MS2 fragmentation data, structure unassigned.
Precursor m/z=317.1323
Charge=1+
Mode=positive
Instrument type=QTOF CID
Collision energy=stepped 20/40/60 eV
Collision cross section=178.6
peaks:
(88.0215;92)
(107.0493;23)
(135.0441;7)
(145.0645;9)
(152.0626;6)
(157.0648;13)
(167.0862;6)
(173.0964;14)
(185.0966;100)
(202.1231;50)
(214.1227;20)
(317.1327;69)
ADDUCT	[M+H-NH3]+
PRECURSOR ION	C17H21N2O2S+
FRAGMENTS	214.1227 C14H16NO+; 202.1231 C13H16NO+; 185.0966 C13H13O+; 173.0964 C12H13O+; 157.0648 C11H9O+; 145.0645 C10H9O+; 107.0493 C7H7O+; 88.0215 C3H6NS+
FORMULA	C17H23N3O2S
SMILES	c1cccc2c1OC1(CCN(C(=O)C3CSCN3)CC1)CC2N
NAME	1'-[(4S)-1,3-thiazolidine-4-carbonyl]-3,4-dihydrospiro[1-benzopyran-2,4'-piperidin]-4-amine
